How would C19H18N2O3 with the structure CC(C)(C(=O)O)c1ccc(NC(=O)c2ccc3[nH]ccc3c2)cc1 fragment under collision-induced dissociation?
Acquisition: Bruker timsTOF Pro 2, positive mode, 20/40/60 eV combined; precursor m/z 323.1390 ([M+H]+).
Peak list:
<pre>
Peak: 323.1399, Intensity: 100 <C19H19N2O3+>
Peak: 277.1353, Intensity: 7 <C18H17N2O+>
Peak: 206.0811, Intensity: 3 <C11H12NO3+>
Peak: 144.0451, Intensity: 96 <C9H6NO+>
Peak: 118.0658, Intensity: 23 <C8H8N+>
Peak: 116.0501, Intensity: 56 <C8H6N+>
Peak: 108.0451, Intensity: 2
Peak: 91.0549, Intensity: 4
Peak: 89.0398, Intensity: 8
</pre>
Ion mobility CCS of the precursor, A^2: 185.9
